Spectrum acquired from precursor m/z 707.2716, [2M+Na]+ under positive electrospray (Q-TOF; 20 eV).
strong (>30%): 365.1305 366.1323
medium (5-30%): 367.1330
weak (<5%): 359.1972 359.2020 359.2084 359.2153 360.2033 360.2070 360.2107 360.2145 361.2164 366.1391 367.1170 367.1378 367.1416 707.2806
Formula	C19H22N2O2S
